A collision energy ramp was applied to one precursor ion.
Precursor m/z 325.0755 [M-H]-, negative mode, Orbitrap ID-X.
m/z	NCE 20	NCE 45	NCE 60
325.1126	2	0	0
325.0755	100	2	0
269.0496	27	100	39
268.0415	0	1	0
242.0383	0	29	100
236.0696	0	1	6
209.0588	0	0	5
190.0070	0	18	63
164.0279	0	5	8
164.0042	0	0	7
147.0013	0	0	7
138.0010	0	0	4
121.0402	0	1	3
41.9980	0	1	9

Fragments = 269.0496 C13H9N4OS-; 190.0070 C8H4N3OS-
Formula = C16H14N4O2S
Smiles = CCC(=O)Nc1nc2ccc(NC(=O)c3cccnc3)cc2s1
